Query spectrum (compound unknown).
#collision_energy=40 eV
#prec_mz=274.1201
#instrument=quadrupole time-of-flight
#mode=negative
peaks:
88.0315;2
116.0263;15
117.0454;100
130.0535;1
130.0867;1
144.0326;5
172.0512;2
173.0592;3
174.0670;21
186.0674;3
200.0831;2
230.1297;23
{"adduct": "[M-H]-", "neutral_mass": "275.1270", "precursor_ion": "C14H16N3O3-", "fragments": "230.1297 C13H16N3O-; 186.0674 C10H8N3O-; 174.0670 C9H8N3O-; 144.0326 C8H4N2O-; 117.0454 C7H5N2-", "neutral_losses": "CO2 (carbon dioxide) to 230.1297, C4H8O2 (C4H8O2) to 186.0674", "formula": "C14H17N3O3", "rdbe": "8", "groups": "carboxylic acid, amide, benzene ring, pyrazole", "smiles": "CCC(C)N(CC(=O)O)C(=O)c1n[nH]c2ccccc12"}
